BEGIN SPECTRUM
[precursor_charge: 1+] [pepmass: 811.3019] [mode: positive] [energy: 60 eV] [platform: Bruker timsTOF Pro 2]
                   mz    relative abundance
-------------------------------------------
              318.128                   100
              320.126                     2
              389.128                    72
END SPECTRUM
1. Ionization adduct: [2M+H]+
2. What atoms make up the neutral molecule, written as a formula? C18H23N5O4S
3. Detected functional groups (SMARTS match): amide, imide, tertiary amine, sulfonamide, urea, benzene ring, pyridine
4. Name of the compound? {2-[4-(isoquinoline-5-sulfonyl)-1,4-diazepan-1-yl]propanoyl}urea
5. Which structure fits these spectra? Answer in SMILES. CC(C(=O)NC(N)=O)N1CCCN(S(=O)(=O)c2cccc3cnccc23)CC1
